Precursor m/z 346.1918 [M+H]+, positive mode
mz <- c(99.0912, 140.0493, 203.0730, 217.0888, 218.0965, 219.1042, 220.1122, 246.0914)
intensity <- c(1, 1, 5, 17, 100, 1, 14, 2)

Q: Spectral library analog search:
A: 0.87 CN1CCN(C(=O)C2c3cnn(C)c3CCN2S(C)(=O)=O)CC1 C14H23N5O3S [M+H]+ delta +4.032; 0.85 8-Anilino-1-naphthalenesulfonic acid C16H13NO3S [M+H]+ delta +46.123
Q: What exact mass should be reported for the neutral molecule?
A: 345.1841
Q: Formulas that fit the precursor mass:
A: C9H22F3N9O2 (-1.0 ppm), C22H23N3O (+1.2 ppm), C19H24FN3O2 (-2.1 ppm), C12H24FN9S (-4.1 ppm); 21 CHNOPSFCl formulas within 5 ppm
Q: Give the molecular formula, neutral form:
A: C22H23N3O
Q: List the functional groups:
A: amide, tertiary amine, benzene ring, pyridine, piperazine
Q: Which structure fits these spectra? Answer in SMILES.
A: Cc1cccc(-c2cc(C(=O)N3CCN(C)CC3)c3ccccc3n2)c1
Q: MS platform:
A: Orbitrap ID-X
Q: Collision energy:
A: NCE 60%
